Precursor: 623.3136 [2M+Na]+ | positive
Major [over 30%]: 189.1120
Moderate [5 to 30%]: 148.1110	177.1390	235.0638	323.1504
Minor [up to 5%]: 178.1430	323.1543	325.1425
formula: C13H24N4O2S
rdbe: 4
smiles: n1nc(CNS(=O)(=O)C(CC)CC)n(C)c1C1CCC1
instrument: Bruker timsTOF Pro 2
collision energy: 60 eV
ccs: 246.1
